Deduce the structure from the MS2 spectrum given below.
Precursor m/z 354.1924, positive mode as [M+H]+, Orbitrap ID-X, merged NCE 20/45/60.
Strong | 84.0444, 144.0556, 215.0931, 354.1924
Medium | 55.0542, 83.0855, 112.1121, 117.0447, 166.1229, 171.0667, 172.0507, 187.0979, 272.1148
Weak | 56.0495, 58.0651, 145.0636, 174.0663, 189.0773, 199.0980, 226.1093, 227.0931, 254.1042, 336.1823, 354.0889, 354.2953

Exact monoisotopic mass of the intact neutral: 353.1852
Precursor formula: C19H24N5O2+
Fragment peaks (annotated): 272.1148 C13H14N5O2+; 215.0931 C11H11N4O+; 172.0507 C9H6N3O+; 171.0667 C9H7N4+; 144.0556 C8H6N3+; 84.0444 C4H6NO+; 83.0855 C6H11+; 55.0542 C4H7+
How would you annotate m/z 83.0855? C6H11+
Going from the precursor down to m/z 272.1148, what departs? C6H10
What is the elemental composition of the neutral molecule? C19H23N5O2
Unsaturation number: 11
Structural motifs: amide; lactam; pyridine; imidazole
Candidate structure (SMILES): O=C(NC1CCN(C2CCCCC2)C1=O)c1ccnc(-c2ncc[nH]2)c1
